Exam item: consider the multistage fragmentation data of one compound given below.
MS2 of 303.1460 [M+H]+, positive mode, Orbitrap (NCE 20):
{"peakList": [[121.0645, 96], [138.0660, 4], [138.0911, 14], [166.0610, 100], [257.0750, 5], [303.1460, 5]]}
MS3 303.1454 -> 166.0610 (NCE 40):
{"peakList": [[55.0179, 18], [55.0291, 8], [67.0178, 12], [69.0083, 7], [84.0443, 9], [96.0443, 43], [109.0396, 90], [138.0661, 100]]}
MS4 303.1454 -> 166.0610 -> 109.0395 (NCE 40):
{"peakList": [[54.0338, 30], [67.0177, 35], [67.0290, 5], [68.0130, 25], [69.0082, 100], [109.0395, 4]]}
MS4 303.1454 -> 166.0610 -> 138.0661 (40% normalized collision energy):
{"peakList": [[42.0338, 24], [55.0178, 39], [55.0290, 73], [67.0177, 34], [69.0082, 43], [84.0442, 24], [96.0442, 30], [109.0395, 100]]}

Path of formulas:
C15H19N4O3+ -(C8H11NO)-> C7H8N3O2+ -(C2H3NO)-> C5H5N2O+
C15H19N4O3+ -(C8H11NO)-> C7H8N3O2+ -(CO)-> C6H8N3O+
Elemental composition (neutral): C15H18N4O3. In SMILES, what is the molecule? COc1ccccc1CNC(=O)Cn1c(N)nc(C)cc1=O. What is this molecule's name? 2-(2-AMINO-4-METHYL-6-OXO-1,6-DIHYDROPYRIMIDIN-1-YL)-N-[(2-METHOXYPHENYL)METHYL]ACETAMIDE.
